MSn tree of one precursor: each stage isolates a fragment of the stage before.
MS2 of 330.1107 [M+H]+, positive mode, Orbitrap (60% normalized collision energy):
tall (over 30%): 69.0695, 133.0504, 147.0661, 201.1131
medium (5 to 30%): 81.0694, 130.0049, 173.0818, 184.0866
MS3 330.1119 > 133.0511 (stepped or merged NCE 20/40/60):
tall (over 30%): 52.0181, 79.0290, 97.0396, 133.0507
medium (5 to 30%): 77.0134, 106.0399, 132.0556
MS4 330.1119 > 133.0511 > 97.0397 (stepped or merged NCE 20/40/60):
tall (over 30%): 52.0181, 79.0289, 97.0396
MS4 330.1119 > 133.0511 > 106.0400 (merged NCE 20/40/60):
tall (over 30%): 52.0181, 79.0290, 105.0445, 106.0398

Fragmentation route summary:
C16H17ClN5O+ -(C10H12ClNO)-> C6H5N4+ -(CHN)-> C5H4N3+
{"formula": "C16H16ClN5O", "smiles": "N#Cc1nccnc1N1CCC(COc2ccncc2Cl)CC1", "name": "3-(4-{[(3-chloropyridin-4-yl)oxy]methyl}piperidin-1-yl)pyrazine-2-carbonitrile"}
